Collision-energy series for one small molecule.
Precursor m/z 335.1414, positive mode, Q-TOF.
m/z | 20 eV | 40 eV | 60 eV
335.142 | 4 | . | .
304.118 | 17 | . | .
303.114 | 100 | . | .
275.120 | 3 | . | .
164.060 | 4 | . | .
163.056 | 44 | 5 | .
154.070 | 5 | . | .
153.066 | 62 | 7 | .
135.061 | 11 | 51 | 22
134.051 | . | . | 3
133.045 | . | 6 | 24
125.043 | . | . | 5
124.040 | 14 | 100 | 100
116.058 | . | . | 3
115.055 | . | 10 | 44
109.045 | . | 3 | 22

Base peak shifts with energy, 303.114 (C16H16FN2O3+) first, then 124.040 (C6H6NO2+) at the top of the ramp.
1. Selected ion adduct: [M+H]+
2. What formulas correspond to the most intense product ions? 303.114 C16H16FN2O3+; 163.056 C10H8FO+; 135.061 C9H8F+; 133.045 C9H6F+; 124.040 C6H6NO2+; 109.045 C7H6F+
3. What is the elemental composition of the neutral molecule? C17H19FN2O4
4. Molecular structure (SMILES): CCc1ocnc1C(=O)NCC(Cc1ccccc1F)C(=O)OC
